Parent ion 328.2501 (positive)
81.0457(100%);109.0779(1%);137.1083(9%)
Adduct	[M+H]+
Formula	C19H29N5
Smiles	Cc1cccc(NCC2CCN(Cc3cnn(C(C)(C)C)c3)C2)n1
Instrument	Bruker timsTOF Pro 2
Collision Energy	40 eV
Ccs	180.6
